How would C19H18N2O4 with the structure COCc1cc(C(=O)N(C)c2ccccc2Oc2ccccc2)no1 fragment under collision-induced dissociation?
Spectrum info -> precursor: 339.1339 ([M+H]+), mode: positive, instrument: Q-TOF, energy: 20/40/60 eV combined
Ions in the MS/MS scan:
201.0665 | 100 C11H9N2O2+; 339.1339 | 61 C19H19N2O4+; 226.0867 | 48 C14H12NO2+; 145.0765 | 28; 140.0347 | 24 C6H6NO3+; 199.0993 | 22 C13H13NO+; 198.0918 | 14 C13H12NO+
Collision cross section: 174.7
